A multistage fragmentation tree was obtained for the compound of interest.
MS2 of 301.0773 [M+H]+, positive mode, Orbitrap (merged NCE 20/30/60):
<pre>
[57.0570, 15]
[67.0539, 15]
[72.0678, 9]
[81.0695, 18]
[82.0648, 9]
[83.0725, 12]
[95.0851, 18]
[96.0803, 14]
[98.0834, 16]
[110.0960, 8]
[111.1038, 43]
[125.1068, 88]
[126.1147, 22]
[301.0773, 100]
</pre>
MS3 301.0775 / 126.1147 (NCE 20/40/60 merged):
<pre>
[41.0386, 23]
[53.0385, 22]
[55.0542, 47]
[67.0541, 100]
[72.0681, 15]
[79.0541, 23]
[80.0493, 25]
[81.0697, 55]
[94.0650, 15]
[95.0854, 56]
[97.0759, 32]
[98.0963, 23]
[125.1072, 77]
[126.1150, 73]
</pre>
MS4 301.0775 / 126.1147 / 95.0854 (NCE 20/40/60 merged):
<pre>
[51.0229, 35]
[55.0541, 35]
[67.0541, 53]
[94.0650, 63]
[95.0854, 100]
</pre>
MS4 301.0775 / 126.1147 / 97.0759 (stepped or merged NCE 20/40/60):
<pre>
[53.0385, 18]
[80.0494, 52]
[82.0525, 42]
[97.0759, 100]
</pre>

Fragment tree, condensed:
C13H18ClN2O2S+, minus C6H4ClO2S gives C7H14N2+, minus H3N2 gives C7H11+
C13H18ClN2O2S+, minus C6H4ClO2S gives C7H14N2+, minus C2H5 gives C5H9N2+
- Elemental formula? C13H17ClN2O2S
- Tentative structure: O=S(=O)(NN=C1CCCCCC1)c1ccc(Cl)cc1
